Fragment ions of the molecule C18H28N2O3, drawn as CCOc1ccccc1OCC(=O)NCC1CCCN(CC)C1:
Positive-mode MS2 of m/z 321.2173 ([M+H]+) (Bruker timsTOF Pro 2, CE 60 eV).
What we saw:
70.0657 101
72.0814 222
77.0394 297
79.0551 92
82.0658 263
83.0733 84
84.0814 574
93.0341 80
94.0661 80
95.0495 137
96.0815 616
98.0971 206
110.0969 999
112.1125 470
121.0290 157
122.0362 150
123.0442 98
124.1126 306
126.1281 80
169.1340 93
